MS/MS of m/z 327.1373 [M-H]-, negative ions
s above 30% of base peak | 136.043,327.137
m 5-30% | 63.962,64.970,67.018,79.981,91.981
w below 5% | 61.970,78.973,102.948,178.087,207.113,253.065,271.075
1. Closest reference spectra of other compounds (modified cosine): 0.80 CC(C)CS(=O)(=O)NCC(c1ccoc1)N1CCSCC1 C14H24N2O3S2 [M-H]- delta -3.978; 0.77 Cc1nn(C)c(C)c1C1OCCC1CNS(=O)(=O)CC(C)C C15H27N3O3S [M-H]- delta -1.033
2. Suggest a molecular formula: C15H24N2O4S
3. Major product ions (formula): 136.043 C4H10NO2S-; 64.970 HO2S-; 63.962 O2S-
4. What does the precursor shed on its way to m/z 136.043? C11H13NO2
5. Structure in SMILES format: CCCCS(=O)(=O)NCC1CCN(C(=O)c2ccoc2)CC1
6. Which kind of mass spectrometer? Orbitrap ID-X
7. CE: merged NCE 20/45/60
